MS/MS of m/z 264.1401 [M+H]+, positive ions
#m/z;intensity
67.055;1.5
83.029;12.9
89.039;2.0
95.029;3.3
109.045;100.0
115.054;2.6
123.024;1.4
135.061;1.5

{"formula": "C15H18FNO2", "smiles": "O=C(N1CC(O)C1)C1(c2ccc(F)cc2)CCCC1", "instrument": "Bruker timsTOF Pro 2", "collision_energy": "60 eV", "ccs": "158.1"}
